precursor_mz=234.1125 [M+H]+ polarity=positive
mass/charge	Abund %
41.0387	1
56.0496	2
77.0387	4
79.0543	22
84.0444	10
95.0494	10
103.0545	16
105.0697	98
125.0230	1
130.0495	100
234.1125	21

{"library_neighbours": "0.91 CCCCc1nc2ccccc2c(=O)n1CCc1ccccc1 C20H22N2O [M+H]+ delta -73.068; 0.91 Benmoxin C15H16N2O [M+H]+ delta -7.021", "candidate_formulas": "C13H15NO3 (+0.1 ppm), C6H15N7OS (-2.8 ppm), C8H16ClN5O (+3.8 ppm); 6 CHNOPSFCl formulas within 5 ppm", "formula": "C13H15NO3", "fragments": "130.0495 C5H8NO3+; 105.0697 C8H9+; 103.0545 C8H7+; 95.0494 C6H7O+; 79.0543 C6H7+", "diagnostic_ions": "77.0387 = phenyl", "smiles": "CC(c1ccccc1)N1CC(C(=O)O)CC1=O", "instrument": "Orbitrap ID-X", "collision_energy": "stepped or merged NCE 15/20/60"}
